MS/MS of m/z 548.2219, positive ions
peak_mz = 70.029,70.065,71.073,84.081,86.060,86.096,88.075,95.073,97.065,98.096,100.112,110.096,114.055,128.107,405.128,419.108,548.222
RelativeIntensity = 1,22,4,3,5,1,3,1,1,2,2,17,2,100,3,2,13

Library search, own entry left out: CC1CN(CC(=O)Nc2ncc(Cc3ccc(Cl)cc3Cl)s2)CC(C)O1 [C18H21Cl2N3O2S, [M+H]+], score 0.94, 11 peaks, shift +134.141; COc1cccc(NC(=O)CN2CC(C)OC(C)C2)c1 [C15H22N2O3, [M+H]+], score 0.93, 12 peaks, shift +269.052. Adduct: [M+H]+. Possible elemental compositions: C20H42N3O8PS2 (-0.9 ppm), C16H38F4N7O3PS2 (-0.9 ppm), C30H33N3O5S (+1.0 ppm), C14H33F4N9O7S (-2.5 ppm), C19H34Cl2F3N9O2 (-3.4 ppm); 202 CHNOPSFCl formulas within 5 ppm. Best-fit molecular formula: C30H33N3O5S. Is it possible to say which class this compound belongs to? Benzothiopyrans / 1-benzothiopyrans. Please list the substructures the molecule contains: amide, tertiary amine, benzene ring, morpholine. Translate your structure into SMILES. CC1CN(CC(=O)Nc2ccc3c(c2)Cc2cccc(-c4cc(=O)cc(N5CCOCC5)o4)c2S3)CC(C)O1. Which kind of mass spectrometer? Orbitrap ID-X. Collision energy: stepped or merged NCE 20/60.
